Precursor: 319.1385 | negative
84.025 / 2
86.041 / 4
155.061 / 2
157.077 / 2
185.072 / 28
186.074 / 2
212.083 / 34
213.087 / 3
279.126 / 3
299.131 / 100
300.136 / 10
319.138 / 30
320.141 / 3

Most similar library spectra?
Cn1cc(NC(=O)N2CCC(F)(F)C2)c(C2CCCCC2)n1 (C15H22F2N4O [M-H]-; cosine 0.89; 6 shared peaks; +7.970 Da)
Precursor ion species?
[M-H]-
Determine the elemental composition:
C16H18F2N4O
Q: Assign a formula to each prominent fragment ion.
299.131 C16H16FN4O-, 212.083 C12H10N3O-, 185.072 C11H9N2O-, 86.041 C4H5FN-
What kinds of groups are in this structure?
urea; benzene ring; pyrrolidine; pyrazole
Compound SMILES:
Cc1ccc(-n2cc(NC(=O)N3CCC(F)(F)C3)cn2)c(C)c1
Which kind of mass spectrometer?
Bruker timsTOF Pro 2
Which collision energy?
20/40/60 eV combined
CCS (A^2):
182.9
